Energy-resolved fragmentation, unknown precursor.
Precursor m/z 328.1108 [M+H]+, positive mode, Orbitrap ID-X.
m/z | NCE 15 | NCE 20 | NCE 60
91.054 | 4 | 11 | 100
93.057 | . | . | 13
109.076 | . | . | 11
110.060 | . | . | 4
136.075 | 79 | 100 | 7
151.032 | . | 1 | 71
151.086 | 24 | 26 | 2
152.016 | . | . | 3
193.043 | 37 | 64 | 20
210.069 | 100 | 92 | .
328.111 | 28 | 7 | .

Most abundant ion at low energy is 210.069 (C9H12N3OS+); at high energy it is 91.054 (C7H7+).
What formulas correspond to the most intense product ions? 210.069 C9H12N3OS+; 193.043 C9H9N2OS+; 151.086 C8H11N2O+; 151.032 C7H7N2S+; 136.075 C8H10NO+; 109.076 C6H9N2+; 93.057 C6H7N+; 91.054 C7H7+
Candidate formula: C17H17N3O2S
Putative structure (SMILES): CC(=O)Nc1cccc(NC(=S)NC(=O)Cc2ccccc2)c1
